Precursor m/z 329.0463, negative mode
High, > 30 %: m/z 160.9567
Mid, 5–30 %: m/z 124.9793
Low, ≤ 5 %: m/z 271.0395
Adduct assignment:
[M-H]-
Give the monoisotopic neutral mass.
330.0538
Formula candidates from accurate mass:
C14H16Cl2N2O3 (-0.7 ppm), C8H17Cl2N6O2P (+2.5 ppm), C14H11N4O4P (+5.4 ppm); 100 CHNOPSFCl formulas within 10 ppm
Formula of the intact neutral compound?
C14H16Cl2N2O3
Main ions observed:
271.0395 C12H13Cl2N2O-; 160.9567 C6H3Cl2O-; 124.9793 C6H2ClO-
What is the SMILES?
O=C(COc1ccc(Cl)cc1Cl)NCC1CCCC(=O)N1
Name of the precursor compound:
2-(2,4-dichlorophenoxy)-N-{[(2R)-6-oxopiperidin-2-yl]methyl}acetamide
MS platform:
Bruker timsTOF Pro 2
Which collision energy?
20/40/60 eV combined
Collision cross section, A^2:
177.0
